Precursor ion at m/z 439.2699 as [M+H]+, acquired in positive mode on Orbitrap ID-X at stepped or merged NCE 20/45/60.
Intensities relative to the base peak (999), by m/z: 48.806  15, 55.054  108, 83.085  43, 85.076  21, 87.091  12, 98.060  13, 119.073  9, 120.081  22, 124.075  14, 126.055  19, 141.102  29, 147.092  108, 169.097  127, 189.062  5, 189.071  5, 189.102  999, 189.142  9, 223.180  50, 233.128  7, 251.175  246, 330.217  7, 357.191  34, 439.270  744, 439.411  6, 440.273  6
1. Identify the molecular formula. C25H34N4O3
2. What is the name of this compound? 1-(1-ACETYL-2,3-DIHYDRO-1H-INDOL-5-YL)-4-(4-CYCLOHEXYLPIPERAZINE-1-CARBONYL)PYRROLIDIN-2-ONE
3. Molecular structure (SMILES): CC(=O)N1CCc2cc(N3CC(C(=O)N4CCN(C5CCCCC5)CC4)CC3=O)ccc21
